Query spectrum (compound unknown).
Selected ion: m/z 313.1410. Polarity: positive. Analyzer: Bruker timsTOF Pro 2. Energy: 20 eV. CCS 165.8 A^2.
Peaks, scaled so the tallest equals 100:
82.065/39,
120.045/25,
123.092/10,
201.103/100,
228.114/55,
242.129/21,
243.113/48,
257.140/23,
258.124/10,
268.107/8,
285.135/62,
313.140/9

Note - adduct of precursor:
[M+H]+
Composition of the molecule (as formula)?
C15H16N6O2
Write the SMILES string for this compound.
O=C(Cn1cnnn1)N1CCC(c2nc3ccccc3o2)CC1
